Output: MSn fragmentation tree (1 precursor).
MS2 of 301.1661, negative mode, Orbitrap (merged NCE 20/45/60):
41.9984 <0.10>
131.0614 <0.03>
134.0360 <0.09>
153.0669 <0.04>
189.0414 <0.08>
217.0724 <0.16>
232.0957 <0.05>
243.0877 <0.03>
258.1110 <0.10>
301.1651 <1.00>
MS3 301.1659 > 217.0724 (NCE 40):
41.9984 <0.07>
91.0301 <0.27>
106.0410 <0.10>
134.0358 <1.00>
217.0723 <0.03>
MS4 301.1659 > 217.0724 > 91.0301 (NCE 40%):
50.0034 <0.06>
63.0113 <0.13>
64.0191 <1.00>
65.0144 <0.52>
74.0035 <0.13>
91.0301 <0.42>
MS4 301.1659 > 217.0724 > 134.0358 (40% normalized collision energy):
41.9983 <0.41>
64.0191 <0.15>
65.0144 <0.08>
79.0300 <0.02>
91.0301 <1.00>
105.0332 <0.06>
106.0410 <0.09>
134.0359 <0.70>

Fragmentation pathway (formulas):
C16H21N4O2- -(C6H12)-> C10H9N4O2- -(C5H6N2O2)-> C5H3N2-
C16H21N4O2- -(C6H12)-> C10H9N4O2- -(C4H5NO)-> C6H4N3O-
ADDUCT: [M-H]-
FORMULA: C16H22N4O2
CLASS: Amino acids, peptides, and analogues
NP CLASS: Alkaloids > Histidine alkaloids
SMILES: C=CC(C)(C)c1[nH]cnc1C=C1NC(=O)C(C(C)C)NC1=O
NAME: Aurantiamine
REPORTED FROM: Penicillium neoechinulatum, Penicillium canescens, among others
